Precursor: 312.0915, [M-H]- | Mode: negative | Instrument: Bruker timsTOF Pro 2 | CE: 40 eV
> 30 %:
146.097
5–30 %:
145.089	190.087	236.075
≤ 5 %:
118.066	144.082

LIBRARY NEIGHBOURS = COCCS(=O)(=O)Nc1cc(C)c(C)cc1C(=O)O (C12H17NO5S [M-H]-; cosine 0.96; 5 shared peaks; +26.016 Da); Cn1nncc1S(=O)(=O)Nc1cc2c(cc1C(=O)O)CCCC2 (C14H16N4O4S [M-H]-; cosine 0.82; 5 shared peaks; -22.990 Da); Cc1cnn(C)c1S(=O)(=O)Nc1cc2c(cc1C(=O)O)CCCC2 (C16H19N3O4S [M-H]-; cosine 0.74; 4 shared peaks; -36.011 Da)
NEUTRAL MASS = 313.0984
FORMULA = C14H19NO5S
FRAGMENTS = 236.075 C12H14NO2S-; 190.087 C11H12NO2-; 146.097 C10H12N-; 144.082 C10H10N-
SMILES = COCCS(=O)(=O)Nc1cc2c(cc1C(=O)O)CCCC2
